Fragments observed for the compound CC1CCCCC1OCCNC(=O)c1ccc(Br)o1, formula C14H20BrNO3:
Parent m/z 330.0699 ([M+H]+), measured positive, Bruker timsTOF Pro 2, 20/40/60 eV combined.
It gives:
strong (>30%): 172.9237 215.9662 233.9770
medium (5-30%): 97.1017 116.9339
weak (<5%): 144.9289
CCS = 171.2
